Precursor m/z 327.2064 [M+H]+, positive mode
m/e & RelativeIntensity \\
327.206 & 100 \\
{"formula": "C20H26N2O2", "instrument": "Orbitrap ID-X", "collision_energy": "20% (normalized)"}
